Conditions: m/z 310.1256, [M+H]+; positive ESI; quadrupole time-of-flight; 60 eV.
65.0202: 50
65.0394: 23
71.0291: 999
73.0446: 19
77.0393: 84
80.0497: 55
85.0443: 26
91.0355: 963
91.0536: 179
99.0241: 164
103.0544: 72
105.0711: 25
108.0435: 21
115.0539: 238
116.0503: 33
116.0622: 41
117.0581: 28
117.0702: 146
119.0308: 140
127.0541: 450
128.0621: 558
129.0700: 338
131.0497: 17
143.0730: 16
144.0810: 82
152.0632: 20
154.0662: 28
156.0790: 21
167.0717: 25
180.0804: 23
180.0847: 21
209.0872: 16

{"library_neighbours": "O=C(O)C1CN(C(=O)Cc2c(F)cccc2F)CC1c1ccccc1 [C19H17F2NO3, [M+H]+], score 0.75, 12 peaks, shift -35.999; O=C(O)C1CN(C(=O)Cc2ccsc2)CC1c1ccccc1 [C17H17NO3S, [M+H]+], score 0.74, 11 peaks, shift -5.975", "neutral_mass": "309.1176", "candidate_formulas": "C19H19NOS (-1.3 ppm), C16H17F2NO3 (+2.2 ppm), C9H20N5O5P (-6.1 ppm); 33 CHNOPSFCl formulas within 10 ppm", "formula": "C16H17F2NO3", "fragments": "129.0700 C10H9+, 128.0621 C10H8+, 127.0541 C10H7+, 115.0539 C9H7+, 99.0241 C5H4FO+, 91.0536 C7H7+, 91.0355 C4H5F2+, 71.0291 C4H4F+", "rdbe": "8", "smiles": "O=C(O)C1CN(C(=O)C2(C(F)F)CC2)CC1c1ccccc1", "name": "rac-(3R,4S)-1-[1-(difluoromethyl)cyclopropanecarbonyl]-4-phenylpyrrolidine-3-carboxylic acid"}
